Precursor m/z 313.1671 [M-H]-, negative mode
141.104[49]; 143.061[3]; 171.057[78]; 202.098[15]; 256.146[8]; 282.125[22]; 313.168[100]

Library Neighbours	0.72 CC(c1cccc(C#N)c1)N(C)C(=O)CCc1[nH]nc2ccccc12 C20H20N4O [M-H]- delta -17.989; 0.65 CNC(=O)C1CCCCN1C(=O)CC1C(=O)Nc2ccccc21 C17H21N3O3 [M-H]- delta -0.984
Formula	C17H22N4O2
Fragments	282.125 C16H16N3O2-, 171.057 C10H7N2O-, 141.104 C7H13N2O-
Smiles	C(Cc1nc2ccccc2[nH]1)C(=O)N1CCCCC1C(=O)NC
Instrument	Bruker timsTOF Pro 2
Collision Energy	20 eV
Ccs	171.5
